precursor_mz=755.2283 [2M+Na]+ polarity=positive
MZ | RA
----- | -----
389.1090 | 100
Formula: C18H17F3N2O3
Instrument: Bruker timsTOF Pro 2
Collision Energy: 60 eV
Ccs: 251.5
